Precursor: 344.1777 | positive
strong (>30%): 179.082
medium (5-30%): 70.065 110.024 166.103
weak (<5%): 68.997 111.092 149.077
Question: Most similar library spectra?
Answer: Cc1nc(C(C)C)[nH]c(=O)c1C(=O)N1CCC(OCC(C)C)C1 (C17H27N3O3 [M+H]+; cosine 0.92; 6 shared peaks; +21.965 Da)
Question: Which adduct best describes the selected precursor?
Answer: [M+H]+
Question: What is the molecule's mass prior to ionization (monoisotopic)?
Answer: 343.1696
Question: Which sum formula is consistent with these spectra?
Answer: C19H22FN3O2
Question: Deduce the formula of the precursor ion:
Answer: C19H23FN3O2+
Question: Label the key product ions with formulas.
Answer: 179.082 C9H11N2O2+, 166.103 C10H13FN+, 111.092 C6H11N2+, 70.065 C4H8N+
Question: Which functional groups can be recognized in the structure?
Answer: amide; benzene ring; pyrrolidine; pyrimidine; aryl fluoride
Question: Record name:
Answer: 5-[3-(4-fluorophenyl)pyrrolidine-1-carbonyl]-6-methyl-2-(propan-2-yl)-3,4-dihydropyrimidin-4-one
Question: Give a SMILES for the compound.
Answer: Cc1nc(C(C)C)[nH]c(=O)c1C(=O)N1CCC(c2ccc(F)cc2)C1
Question: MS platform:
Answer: Bruker timsTOF Pro 2
Question: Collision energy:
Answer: 40 eV
Question: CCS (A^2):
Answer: 186.4
